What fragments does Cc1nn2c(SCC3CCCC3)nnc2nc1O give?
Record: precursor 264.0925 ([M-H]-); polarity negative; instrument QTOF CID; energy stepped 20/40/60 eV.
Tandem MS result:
<pre>
83.979, int 2
97.982, int 2
139.980, int 68
181.006, int 54
223.066, int 100
264.093, int 37
</pre>
Collision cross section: 164.9
